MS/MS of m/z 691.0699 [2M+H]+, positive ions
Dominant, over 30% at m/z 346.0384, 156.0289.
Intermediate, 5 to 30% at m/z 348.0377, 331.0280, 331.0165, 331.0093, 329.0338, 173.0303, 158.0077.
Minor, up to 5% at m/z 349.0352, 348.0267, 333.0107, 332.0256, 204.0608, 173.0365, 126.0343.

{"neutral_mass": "345.0305", "formula": "C14H13F2NO3S2", "smiles": "Cc1cc(S(=O)(=O)Nc2ccc(S(C)=O)c(F)c2)ccc1F", "instrument": "Bruker timsTOF Pro 2", "collision_energy": "60 eV", "ccs": "244.0"}
